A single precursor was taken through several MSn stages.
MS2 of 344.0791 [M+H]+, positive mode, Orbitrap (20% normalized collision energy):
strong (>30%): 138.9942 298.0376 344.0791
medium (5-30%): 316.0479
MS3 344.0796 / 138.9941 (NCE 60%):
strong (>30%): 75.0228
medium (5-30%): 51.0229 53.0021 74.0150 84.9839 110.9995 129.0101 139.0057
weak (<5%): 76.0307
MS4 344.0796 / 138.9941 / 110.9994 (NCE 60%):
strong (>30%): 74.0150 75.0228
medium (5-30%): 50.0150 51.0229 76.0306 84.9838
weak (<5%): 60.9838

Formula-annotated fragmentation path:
C17H15ClN3O3+, minus C10H11N3O2 gives C7H4ClO+, minus CO gives C6H4Cl+
{"formula": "C17H14ClN3O3", "smiles": "CCOC(=O)c1cnn2ccc(NC(=O)c3ccccc3Cl)cc12"}
